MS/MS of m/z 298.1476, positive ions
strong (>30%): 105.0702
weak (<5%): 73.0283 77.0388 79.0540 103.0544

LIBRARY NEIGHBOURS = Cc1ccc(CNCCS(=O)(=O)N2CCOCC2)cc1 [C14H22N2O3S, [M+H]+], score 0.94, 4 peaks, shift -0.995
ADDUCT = [M+H]+
NEUTRAL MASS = 297.1399
FORMULA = C15H23NO3S
GROUPS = amide; sulfone; benzene ring
SMILES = CCC(Cc1ccc(C)cc1)NC(=O)CCS(C)(=O)=O
INSTRUMENT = Bruker timsTOF Pro 2
COLLISION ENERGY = 40 eV
CCS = 166.5
